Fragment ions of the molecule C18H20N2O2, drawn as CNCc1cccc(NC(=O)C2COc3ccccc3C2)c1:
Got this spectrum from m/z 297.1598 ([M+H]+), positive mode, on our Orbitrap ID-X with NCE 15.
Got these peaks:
# m/z (Th)|Abund %
133.0648|10
134.0600|6
160.0757|3
172.0758|7
194.0964|10
266.1176|100
297.1600|69
